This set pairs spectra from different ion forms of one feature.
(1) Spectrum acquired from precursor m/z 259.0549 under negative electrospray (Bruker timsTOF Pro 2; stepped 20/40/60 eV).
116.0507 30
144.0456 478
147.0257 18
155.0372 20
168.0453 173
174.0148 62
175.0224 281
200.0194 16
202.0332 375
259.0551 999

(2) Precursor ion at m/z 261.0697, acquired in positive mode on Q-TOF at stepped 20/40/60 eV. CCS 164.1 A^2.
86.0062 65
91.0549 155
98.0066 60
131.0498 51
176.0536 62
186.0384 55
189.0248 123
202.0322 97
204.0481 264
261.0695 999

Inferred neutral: 260.0622 from 259.0549 as [M-H]-, 260.0624 from 261.0697 as [M+H]+
FORMULA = C13H12N2O2S
FRAGMENTS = from the [M+H]+ precursor, 204.0481 C11H10NOS+; 202.0322 C11H8NOS+; 176.0536 C10H10NS+; 91.0549 C7H7+; 86.0062 C3H4NS+
SMILES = CNC(=O)c1cnc(C=Cc2cccc(O)c2)s1
